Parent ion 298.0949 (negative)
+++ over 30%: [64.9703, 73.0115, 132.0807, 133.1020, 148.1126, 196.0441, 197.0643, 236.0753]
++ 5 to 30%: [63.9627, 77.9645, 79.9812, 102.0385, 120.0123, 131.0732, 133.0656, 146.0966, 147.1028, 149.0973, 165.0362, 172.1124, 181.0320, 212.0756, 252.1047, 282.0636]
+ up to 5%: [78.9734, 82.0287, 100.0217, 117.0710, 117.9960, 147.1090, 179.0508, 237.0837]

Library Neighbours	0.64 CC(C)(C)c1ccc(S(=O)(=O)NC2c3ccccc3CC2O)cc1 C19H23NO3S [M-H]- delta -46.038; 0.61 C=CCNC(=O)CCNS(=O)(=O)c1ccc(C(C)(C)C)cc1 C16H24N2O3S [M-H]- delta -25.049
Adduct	[M-H]-
Candidate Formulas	C8H19Cl2N7O (-2.1 ppm), C14H21NO2S2 (+2.7 ppm), C14H13F4N3 (-8.0 ppm); 31 CHNOPSFCl formulas within 10 ppm
Formula	C14H21NO2S2
Fragments	236.0753 C12H14NO2S-, 197.0643 C10H13O2S-, 196.0441 C9H10NO2S-, 133.1020 C10H13-, 73.0115 C3H5S-
Groups	sulfonamide, thioether, benzene ring
Smiles	CC(C)(C)c1ccc(S(=O)(=O)NCC2CSC2)cc1
Instrument	Bruker timsTOF Pro 2
Collision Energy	60 eV
